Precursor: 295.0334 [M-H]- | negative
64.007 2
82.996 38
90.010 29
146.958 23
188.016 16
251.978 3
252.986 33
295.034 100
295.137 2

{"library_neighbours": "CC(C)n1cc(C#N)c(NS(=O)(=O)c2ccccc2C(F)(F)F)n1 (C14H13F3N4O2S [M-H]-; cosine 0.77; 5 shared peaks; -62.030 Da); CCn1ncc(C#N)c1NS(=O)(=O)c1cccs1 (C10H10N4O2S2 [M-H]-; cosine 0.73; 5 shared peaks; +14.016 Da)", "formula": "C11H12N4O2S2", "precursor_ion": "C11H11N4O2S2-", "fragments": "252.986 C8H5N4O2S2-, 146.958 C4H3O2S2-, 90.010 C4N3-, 82.996 C4H3S-", "smiles": "CC(C)n1cc(C#N)c(NS(=O)(=O)c2cccs2)n1", "name": "N-[4-cyano-1-(propan-2-yl)-1H-pyrazol-3-yl]thiophene-2-sulfonamide", "instrument": "Bruker timsTOF Pro 2", "collision_energy": "20/40/60 eV combined", "ccs": "165.6"}
